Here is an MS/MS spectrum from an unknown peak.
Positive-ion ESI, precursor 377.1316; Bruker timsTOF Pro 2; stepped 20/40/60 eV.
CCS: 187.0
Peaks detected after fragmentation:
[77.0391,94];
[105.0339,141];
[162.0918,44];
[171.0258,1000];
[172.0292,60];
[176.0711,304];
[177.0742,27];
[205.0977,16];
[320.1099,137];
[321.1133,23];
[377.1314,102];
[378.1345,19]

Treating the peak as [M+H]+ leaves a neutral of 377.1316 - 1.0073 = 376.1243 Da.
Of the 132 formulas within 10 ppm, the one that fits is C19H18F2N2O4 (+2.3 ppm, RDBE 11).
Which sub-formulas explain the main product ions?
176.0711 C10H10NO2+, loss of C9H9F2NO2
171.0258 C8H5F2O2+, loss of C11H14N2O2
105.0339 C7H5O+, loss of C12H14F2N2O3
77.0391 C6H5+, loss of C13H14F2N2O4; phenyl
Which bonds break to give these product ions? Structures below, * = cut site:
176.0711 *C(=O)c1cc2c([nH]c1=O)CCCC2
171.0258 *Cc1ccc2c(c1)OC(F)(F)O2
The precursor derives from N-[(2,2-difluoro-1,3-dioxaindan-5-yl)methyl]-N-methyl-2-oxo-1,2,5,6,7,8-hexahydroquinoline-3-carboxamide (C19H18F2N2O4), SMILES CN(Cc1ccc2c(c1)OC(F)(F)O2)C(=O)c1cc2c([nH]c1=O)CCCC2.
